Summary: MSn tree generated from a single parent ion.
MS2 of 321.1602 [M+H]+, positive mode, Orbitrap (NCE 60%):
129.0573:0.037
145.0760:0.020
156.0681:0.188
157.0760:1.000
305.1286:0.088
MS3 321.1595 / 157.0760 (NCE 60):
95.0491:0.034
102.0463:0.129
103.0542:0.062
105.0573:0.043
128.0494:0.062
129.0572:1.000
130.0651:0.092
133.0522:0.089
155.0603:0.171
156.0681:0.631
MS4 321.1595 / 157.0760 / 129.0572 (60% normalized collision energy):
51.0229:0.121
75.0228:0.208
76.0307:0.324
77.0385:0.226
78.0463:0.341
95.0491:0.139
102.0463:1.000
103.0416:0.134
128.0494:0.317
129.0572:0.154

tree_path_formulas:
C20H21N2O2+, minus C10H12O2 gives C10H9N2+, minus CH2N gives C9H7N+
{"formula": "C20H20N2O2", "smiles": "COc1cc2c(cc1OC)CN(c1ccnc3ccccc13)CC2", "name": "4-(6,7-dimethoxy-1,2,3,4-tetrahydroisoquinolin-2-yl)quinoline"}
